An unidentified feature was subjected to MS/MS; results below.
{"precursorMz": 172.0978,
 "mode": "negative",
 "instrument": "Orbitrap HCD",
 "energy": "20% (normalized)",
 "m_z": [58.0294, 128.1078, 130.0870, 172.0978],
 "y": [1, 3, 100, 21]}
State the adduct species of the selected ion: [M-H]-
Top-ranked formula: C8H15NO3
Propose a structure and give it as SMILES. CC(=O)NC(CC(C)C)C(=O)O
Best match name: N-Acetyl-L-leucine
